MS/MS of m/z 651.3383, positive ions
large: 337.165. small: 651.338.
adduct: [2M+Na]+
formula: C17H22N4O2
instrument: Bruker timsTOF Pro 2
collision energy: 20/40/60 eV combined
ccs: 238.6
